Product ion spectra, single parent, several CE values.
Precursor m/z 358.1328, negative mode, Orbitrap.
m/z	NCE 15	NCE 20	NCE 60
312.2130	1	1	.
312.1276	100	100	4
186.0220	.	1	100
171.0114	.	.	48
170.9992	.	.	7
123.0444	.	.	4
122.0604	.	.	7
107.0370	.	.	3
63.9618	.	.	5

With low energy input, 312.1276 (C15H22NO4S-) is the prominent product ion; with high energy input, 186.0220 (C7H8NO3S-) is.
adduct	[M+HCOO]-
formula	C15H23NO4S
smiles	COc1cccc(S(=O)(=O)NCC(O)C2CCCCC2)c1
